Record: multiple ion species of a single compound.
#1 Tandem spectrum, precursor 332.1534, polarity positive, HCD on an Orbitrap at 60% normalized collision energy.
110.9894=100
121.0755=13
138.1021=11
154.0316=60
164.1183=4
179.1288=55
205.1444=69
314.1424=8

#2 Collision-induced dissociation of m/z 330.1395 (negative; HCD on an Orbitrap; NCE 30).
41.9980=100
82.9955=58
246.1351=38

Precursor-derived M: 331.1461 from 332.1534 as [M+H]+; 331.1468 from 330.1395 as [M-H]-.
{"formula": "C16H21N5OS", "fragments": "from the [M+H]+ precursor, 205.1444 C11H17N4+; 179.1288 C9H15N4+; 154.0316 C7H8NOS+; 121.0755 C7H9N2+; 110.9894 C5H3OS+", "smiles": "Cc1nc(NCCNC(=O)c2cccs2)cc(N2CCCC2)n1"}
